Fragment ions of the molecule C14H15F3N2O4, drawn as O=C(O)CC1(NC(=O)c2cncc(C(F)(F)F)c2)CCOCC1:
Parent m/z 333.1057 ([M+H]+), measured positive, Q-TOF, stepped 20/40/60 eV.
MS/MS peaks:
# +++, >30%
333.107 [C14H16F3N2O4+] 191.044 [C7H6F3N2O+] 148.038 [C6H5F3N+]
# ++, 5-30%
146.022 [C6H3F3N+] 174.017 [C7H3F3NO+] 128.031
# +, <5%
273.086 [C12H12F3N2O2+] 164.033
